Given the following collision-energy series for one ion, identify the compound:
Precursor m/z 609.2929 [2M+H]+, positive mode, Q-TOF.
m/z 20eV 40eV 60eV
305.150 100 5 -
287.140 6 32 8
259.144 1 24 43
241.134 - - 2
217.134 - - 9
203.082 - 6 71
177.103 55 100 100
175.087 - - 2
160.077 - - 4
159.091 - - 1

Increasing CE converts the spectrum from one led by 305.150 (C16H21N2O4+) to one led by 177.103 (C10H13N2O+).
FRAGMENTS	305.150 C16H21N2O4+; 287.140 C16H19N2O3+; 259.144 C15H19N2O2+; 203.082 C11H11N2O2+; 177.103 C10H13N2O+
FORMULA	C16H20N2O4
SMILES	CC(C)(CC(=O)Nc1cccc(N2CCCC2=O)c1)C(=O)O
